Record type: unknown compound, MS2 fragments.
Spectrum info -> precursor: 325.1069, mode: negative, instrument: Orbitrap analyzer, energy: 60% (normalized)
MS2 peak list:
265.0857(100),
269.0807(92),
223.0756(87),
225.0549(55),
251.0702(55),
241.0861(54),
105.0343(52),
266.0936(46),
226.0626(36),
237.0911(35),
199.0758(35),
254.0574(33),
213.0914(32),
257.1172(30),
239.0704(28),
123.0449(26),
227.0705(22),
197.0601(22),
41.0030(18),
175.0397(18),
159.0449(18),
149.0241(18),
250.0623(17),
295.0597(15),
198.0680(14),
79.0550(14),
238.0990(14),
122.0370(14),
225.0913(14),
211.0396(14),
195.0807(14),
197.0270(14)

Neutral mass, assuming [M-H]-: 325.1069 + 1.0073 = 326.1142 Da.
At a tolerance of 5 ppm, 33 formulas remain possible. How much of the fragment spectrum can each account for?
C13H19N4O4P -0.7 ppm, 97%
C12H15FN6O4 +0.9 ppm, 96%
C19H18O5 -3.8 ppm, 99%
Coverage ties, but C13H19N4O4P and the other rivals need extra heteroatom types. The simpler C19H18O5 is right (-3.8 ppm; RDBE 11).
Working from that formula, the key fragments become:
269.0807 C16H13O4-, loss of C3H4O
266.0936 C17H14O3-, loss of C2H3O2
265.0857 C17H13O3-, loss of C2H4O2
251.0702 C16H11O3-, loss of C3H6O2 (methyl acetate or propionic acid)
226.0626 C14H10O3-, loss of C5H7O2
225.0549 C14H9O3-, loss of C5H8O2
105.0343 C7H5O-, loss of C12H12O4
Parts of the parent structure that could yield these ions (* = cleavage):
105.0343 *c1cc(O)cc(C)c1*
Biosynthetic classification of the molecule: Polyketides / Aromatic polyketides
Organism(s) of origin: Aspergillus unguis
Structure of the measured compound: Unguinol, C19H18O5, CC=C(C)c1cc(O)c(C)c2c1Oc1cc(O)cc(C)c1C(=O)O2.
